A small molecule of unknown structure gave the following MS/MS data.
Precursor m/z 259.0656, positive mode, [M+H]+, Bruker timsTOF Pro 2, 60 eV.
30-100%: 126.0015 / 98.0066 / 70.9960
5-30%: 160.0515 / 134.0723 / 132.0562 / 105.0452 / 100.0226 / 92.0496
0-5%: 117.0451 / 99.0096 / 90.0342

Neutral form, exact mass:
258.0575
List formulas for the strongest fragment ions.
160.0515 C8H6N3O+; 126.0015 C5H4NOS+; 98.0066 C4H4NS+
Looking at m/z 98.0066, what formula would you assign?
C4H4NS+
The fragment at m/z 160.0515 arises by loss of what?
C4H5NS
Assigned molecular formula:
C12H10N4OS
RDBE:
10
Molecular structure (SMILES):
Cc1ncsc1C(=O)Nc1nc2ccccc2[nH]1
